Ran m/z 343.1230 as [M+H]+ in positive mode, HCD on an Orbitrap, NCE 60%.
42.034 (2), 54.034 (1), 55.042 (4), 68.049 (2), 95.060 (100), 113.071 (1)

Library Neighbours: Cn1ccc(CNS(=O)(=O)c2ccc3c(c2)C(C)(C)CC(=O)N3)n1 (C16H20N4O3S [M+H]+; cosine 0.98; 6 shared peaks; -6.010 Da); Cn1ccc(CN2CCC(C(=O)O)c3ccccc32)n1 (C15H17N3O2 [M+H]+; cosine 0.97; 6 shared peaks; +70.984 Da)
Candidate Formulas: C12H21F2N2O5P (+0.3 ppm), C14H19FN4O3S (-1.4 ppm), C22H15FN2O (-3.3 ppm), C13H26O6S2 (-4.0 ppm); 34 CHNOPSFCl formulas within 5 ppm
Formula: C14H19FN4O3S
Fragments: 95.060 C5H7N2+, 55.042 C3H5N+
Groups: alcohol; aniline nitrogen; sulfonamide; benzene ring; pyrazole; aryl fluoride
Smiles: c1(F)ccc(NCc2ccn(C)n2)c(S(=O)(=O)NC(C)CO)c1
